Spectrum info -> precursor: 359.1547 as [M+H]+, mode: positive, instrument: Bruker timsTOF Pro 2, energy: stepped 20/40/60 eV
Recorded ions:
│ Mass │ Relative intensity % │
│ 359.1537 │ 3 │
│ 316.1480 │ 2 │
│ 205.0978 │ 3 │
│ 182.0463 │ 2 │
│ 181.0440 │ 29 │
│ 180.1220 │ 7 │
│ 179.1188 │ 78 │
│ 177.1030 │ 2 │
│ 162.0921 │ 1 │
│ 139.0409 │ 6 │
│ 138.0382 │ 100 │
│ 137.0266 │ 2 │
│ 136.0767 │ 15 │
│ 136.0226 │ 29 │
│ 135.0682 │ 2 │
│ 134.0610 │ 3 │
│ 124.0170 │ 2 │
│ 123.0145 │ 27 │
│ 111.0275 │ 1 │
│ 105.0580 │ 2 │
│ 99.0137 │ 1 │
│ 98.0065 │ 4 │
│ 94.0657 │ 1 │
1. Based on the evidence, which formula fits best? C18H22N4O2S
2. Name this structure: N-[cyclopropyl(1,3-thiazol-2-yl)methyl]-4-(3-hydroxyphenyl)piperazine-1-carboxamide
3. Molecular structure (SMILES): c1cc(O)cc(N2CCN(C(=O)NC(c3nccs3)C3CC3)CC2)c1
